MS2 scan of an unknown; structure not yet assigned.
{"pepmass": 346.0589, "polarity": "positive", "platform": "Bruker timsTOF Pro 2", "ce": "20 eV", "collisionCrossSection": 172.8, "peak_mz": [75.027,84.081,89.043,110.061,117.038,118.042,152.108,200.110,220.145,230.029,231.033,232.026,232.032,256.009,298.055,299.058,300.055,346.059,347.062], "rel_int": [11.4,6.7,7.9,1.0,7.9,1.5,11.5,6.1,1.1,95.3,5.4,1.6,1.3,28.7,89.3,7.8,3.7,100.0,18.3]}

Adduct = [M+H]+
Formula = C13H20BrN3OS
Smiles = CSC(C)CC(=O)N1CCC(n2cc(Br)cn2)CC1
